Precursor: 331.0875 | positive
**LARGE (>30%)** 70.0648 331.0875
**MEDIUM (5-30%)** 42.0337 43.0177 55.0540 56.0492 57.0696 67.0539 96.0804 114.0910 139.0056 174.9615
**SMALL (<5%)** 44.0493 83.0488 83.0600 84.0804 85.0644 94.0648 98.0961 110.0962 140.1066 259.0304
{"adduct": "[M+H]+", "formula": "C14H19ClN2O3S", "smiles": "O=S(=O)(NC1CN(C2CCOCC2)C1)c1ccccc1Cl", "instrument": "Orbitrap ID-X", "collision_energy": "NCE 20/45/60 merged"}
